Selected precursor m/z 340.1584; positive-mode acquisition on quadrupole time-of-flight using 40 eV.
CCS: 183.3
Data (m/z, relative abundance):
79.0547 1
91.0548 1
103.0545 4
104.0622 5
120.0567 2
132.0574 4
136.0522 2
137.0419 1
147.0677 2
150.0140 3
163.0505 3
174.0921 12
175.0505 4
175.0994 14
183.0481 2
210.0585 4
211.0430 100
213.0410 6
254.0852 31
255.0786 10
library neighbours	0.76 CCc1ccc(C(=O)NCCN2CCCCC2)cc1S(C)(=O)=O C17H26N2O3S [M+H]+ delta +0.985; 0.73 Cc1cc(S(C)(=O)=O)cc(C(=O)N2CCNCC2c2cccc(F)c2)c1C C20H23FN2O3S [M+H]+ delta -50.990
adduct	[M+H]+
neutral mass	339.1504
formula	C17H25NO4S
smiles	CCc1ccc(C(=O)N2CCOCC2(C)CC)cc1S(C)(=O)=O
